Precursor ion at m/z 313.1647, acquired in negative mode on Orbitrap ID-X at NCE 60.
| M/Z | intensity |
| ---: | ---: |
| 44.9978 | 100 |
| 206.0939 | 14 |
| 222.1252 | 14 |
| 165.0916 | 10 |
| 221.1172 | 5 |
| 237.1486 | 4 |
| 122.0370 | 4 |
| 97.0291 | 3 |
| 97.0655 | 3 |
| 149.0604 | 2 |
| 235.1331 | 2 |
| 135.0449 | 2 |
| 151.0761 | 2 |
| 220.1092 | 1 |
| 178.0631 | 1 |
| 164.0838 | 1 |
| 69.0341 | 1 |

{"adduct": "[M+HCOO]-", "neutral_mass": "268.1675", "candidate_formulas": "C10H25ClN4O2 (-0.4 ppm), C16H25FS (+1.5 ppm), C13H26F2OS (-2.8 ppm), C15H24O4 (-3.6 ppm); 6 CHNOPSFCl formulas within 5 ppm", "formula": "C15H24O4", "precursor_ion": "C16H25O6-", "np_class": "Terpenoids; Sesquiterpenoids; Drimane sesquiterpenoids", "groups": "ketone; alcohol", "smiles": "CC1=CC(=O)C2C(C)(C)C(O)CCC2(C)C1(O)CO", "name": "Ustusol a", "reported_from": "Aspergillus ustus"}
